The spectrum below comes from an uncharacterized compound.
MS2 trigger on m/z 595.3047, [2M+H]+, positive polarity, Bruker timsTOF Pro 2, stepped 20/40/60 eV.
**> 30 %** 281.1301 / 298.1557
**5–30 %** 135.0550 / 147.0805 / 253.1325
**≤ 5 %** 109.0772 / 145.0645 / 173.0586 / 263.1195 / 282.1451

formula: C17H19N3O2
smiles: COc1cccc2c1CCC2(N)C(=O)NCc1cccnc1
name: 1-amino-4-methoxy-N-[(pyridin-3-yl)methyl]-2,3-dihydro-1H-indene-1-carboxamide
